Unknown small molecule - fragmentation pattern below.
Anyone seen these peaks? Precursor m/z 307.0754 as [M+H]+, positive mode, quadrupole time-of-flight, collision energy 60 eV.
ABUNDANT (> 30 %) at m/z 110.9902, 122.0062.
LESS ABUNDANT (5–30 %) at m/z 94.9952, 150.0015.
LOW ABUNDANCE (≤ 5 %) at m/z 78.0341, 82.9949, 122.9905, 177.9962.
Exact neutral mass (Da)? 306.0674. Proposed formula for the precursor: C14H15N2O4S+. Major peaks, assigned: 177.9962 C8H4NO2S+, 150.0015 C7H4NOS+, 122.0062 C6H4NS+. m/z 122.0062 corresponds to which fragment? C6H4NS+. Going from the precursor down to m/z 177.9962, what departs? C6H11NO2. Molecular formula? C14H14N2O4S. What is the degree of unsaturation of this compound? 9. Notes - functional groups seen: carboxylic acid; amide; thiophene. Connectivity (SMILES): c1(-c2ocnc2C(=O)NC2(C(=O)O)CCCC2)cccs1.
